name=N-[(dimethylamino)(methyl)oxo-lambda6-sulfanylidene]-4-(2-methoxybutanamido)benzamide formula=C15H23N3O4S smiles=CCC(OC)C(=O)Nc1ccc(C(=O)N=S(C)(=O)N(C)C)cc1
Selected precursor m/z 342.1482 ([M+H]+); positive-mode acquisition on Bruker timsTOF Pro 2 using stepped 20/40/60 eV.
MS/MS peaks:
(73.0658, 34)|(92.0503, 66)|(120.0452, 432)|(160.0768, 44)|(219.1137, 79)|(220.0982, 999)|(342.1492, 227)
